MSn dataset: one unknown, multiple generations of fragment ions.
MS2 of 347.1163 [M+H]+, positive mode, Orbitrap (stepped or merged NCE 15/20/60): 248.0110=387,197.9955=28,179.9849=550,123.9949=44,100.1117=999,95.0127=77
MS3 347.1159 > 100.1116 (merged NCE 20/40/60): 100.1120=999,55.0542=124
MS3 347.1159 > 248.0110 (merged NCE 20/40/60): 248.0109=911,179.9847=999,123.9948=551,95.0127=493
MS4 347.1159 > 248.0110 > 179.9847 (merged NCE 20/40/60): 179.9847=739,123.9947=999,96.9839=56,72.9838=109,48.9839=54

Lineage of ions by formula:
C18H20ClN2O3+ -(C12H6ClNO3)-> C6H14N+
C18H20ClN2O3+ -(C6H13N)-> C12H7ClNO3+ -(C4H4O)-> C8H3ClNO2+
{"formula": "C18H19ClN2O3", "smiles": "CC1CCN(C(=O)c2cc(Cl)ccc2NC(=O)c2ccco2)CC1", "name": "N-{4-chloro-2-[(4-methyl-1-piperidinyl)carbonyl]phenyl}-2-furamide"}
